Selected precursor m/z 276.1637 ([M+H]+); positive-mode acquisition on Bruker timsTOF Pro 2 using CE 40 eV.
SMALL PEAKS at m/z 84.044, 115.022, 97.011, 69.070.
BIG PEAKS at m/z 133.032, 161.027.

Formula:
C13H25NO3S
Note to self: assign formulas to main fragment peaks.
161.027 C6H9O3S+, 133.032 C5H9O2S+, 84.044 C4H6NO+
What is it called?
2-(1,1-dioxo-1lambda6-thiolan-3-yl)-N-(3-ethylpentan-3-yl)acetamide
Give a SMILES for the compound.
CCC(CC)(CC)NC(=O)CC1CCS(=O)(=O)C1
